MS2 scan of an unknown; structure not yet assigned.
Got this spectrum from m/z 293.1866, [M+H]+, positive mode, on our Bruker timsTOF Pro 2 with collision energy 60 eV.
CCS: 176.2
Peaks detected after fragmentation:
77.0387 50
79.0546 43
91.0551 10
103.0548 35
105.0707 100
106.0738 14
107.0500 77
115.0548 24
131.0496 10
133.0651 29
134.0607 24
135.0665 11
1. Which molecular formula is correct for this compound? C16H24N2O3
2. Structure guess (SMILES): CCOc1ccc(C2CC2NC(=O)NCC(O)CC)cc1
